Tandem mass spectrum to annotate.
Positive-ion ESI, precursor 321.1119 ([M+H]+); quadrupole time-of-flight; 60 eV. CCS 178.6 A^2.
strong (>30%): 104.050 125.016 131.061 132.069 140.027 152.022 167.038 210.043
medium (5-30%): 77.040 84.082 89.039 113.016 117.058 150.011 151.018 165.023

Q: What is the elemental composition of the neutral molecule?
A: C15H17ClN4O2
Q: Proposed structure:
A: Cc1cc(Cl)ccc1-n1cnc(=O)n1C(C)C(=O)NC1CC1
